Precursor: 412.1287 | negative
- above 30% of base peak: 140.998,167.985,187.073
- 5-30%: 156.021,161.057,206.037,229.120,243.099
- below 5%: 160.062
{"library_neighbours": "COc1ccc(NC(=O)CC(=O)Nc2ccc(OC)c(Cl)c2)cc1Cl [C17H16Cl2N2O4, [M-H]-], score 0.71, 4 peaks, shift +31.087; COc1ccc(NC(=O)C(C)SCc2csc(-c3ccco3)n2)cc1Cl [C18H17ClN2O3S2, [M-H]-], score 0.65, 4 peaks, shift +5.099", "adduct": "[M-H]-", "neutral_mass": "413.1367", "candidate_formulas": "C16H24Cl2F3N5 (-0.3 ppm), C15H27NO10S (+1.0 ppm), C19H20ClN7O2 (-1.8 ppm); 85 CHNOPSFCl formulas within 5 ppm", "formula": "C19H20ClN7O2", "precursor_ion": "C19H19ClN7O2-", "fragments": "229.120 C11H13N6-", "smiles": "Clc1ccc(OC)c(NC(=O)C2CCCN(c3cc(-n4cncn4)ncn3)C2)c1", "instrument": "Orbitrap ID-X", "collision_energy": "NCE 45"}
